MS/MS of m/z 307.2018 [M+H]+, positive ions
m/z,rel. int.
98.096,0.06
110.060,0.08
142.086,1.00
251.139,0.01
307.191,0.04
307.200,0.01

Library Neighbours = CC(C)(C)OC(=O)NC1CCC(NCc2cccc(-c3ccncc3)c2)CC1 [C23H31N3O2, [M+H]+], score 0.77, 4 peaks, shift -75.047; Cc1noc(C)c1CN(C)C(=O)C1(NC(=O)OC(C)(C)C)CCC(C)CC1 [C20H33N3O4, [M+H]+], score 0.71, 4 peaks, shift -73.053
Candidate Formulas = C17H26N2O3 (+0.6 ppm), C15H28F2N2S (+1.3 ppm), C14H27FN2O4 (-3.1 ppm); 7 CHNOPSFCl formulas within 5 ppm
Formula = C17H26N2O3
Fragments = 142.086 C7H12NO2+, 110.060 C6H8NO+, 98.096 C6H12N+
Smiles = Cc1cnccc1OCC1CCN(C(=O)OC(C)(C)C)CC1
Instrument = Orbitrap ID-X
Collision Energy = NCE 20
